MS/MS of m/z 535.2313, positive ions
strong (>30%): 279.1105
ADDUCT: [2M+Na]+
FORMULA: C15H16N2O2
FRAGMENTS: 279.1105 C15H16N2NaO2+
INSTRUMENT: Bruker timsTOF Pro 2
COLLISION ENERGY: 20 eV
CCS: 227.7
